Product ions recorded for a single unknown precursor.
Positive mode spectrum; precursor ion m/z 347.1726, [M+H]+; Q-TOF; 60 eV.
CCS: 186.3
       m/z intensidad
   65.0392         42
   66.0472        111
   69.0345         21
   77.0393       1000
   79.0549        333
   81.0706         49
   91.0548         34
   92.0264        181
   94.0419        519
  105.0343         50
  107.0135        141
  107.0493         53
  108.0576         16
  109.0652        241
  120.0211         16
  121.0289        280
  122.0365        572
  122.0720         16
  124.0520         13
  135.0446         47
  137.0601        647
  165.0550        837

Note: [M+H]+ assumed; M = 347.1726 - 1.0073 = 346.1653 Da.
Formula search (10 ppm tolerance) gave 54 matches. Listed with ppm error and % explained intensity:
C14H23FN4O5 +0.2 ppm, 100%
C15H27N2O5P -1.3 ppm, 100%
C10H22N10O2S +1.5 ppm, 100%
C17H22N4O4 +3.5 ppm, 100%
C12H23ClN8O2 +6.0 ppm, 100%
Fragment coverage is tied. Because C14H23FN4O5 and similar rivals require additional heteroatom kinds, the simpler C17H22N4O4 is chosen (+3.5 ppm; RDBE 9).
Breaking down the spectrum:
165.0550 C9H9O3+, loss of C8H14N4O
137.0601 C8H9O2+, loss of C9H14N4O2
122.0365 C5H4N3O+, loss of C12H19NO3
121.0289 C7H5O2+, loss of C10H18N4O2
94.0419 C4H4N3+, loss of C13H19NO4
79.0549 C6H7+, loss of C11H16N4O4
77.0393 C6H5+, loss of C11H18N4O4; phenyl
Rough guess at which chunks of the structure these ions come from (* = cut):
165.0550 *C(=O)c1ccc(OC)c(OC)c1
137.0601 *c1ccc(OC)c(OC)c1
122.0365 *OCCC(*)c1ncn[nH]1
94.0419 *CC(*)c1ncn[nH]1
Identified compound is 3,4-dimethoxy-N-methyl-N-{[(2S,3S)-3-(1H-1,2,4-triazol-5-yl)oxolan-2-yl]methyl}benzamide; C17H22N4O4; COc1ccc(C(=O)N(C)CC2OCCC2c2ncn[nH]2)cc1OC
